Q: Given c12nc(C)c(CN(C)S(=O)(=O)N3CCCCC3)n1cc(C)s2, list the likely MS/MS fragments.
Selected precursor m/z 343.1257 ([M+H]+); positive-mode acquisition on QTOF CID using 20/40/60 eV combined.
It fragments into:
(343.128 1.00) C14H23N4O2S2+
(194.075 0.21) C9H12N3S+
(191.086 0.02) C7H15N2O2S+
(180.059 0.07) C8H10N3S+
(166.057 0.52) C8H10N2S+
(165.049 0.22) C8H9N2S+
(153.049 0.05) C7H9N2S+
(151.033 0.08) C7H7N2S+
